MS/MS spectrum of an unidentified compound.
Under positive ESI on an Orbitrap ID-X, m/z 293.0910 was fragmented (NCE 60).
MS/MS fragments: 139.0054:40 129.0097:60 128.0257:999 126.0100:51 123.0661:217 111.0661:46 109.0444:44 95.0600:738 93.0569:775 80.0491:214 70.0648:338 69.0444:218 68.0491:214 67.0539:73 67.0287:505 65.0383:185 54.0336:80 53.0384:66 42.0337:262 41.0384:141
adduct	[M+H]+
neutral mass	292.0839
precursor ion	C12H14ClN6O+
fragments	128.0257 C6H7ClN+; 123.0661 C5H7N4+; 95.0600 C5H7N2+; 93.0569 C6H7N+; 70.0648 C4H8N+
formula	C12H13ClN6O
rdbe	9
groups	urea, benzene ring, aryl chloride
smiles	O=C(Nc1cccc(Cl)c1)NC1(c2nn[nH]n2)CCC1
